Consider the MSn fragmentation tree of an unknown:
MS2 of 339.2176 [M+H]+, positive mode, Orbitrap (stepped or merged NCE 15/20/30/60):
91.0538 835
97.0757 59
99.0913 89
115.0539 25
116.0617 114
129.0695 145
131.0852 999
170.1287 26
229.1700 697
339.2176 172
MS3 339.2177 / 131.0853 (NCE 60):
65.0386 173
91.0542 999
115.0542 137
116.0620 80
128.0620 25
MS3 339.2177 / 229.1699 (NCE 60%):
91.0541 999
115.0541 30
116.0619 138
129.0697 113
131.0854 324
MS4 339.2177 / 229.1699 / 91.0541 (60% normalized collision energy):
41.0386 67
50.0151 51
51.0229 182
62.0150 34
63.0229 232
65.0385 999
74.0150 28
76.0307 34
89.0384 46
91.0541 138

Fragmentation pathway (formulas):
C20H27N4O+, minus C10H16N4O gives C10H11+
C20H27N4O+, minus C5H6N2O gives C15H21N2+, minus C8H14N2 gives C7H7+
Question: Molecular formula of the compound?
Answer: C20H26N4O
Question: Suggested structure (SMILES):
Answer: CC(=Cc1ccccc1)CN1CCN(C)C(c2nc(C3CC3)no2)C1
